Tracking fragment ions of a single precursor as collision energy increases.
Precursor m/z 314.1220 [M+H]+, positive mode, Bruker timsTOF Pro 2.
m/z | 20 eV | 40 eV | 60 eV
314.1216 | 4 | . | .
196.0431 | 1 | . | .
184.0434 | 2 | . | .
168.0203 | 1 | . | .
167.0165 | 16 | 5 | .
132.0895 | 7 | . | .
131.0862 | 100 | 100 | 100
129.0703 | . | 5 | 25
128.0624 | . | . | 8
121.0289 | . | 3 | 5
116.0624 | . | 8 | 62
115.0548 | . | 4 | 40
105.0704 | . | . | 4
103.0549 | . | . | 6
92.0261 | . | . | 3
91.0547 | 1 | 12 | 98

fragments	167.0165 C8H7O2S+, 131.0862 C10H11+, 129.0703 C10H9+, 116.0624 C9H8+, 115.0548 C9H7+, 91.0547 C7H7+
formula	C18H19NO2S
smiles	CS(=O)c1ccc(C(=O)NCc2ccc3c(c2)CCC3)cc1
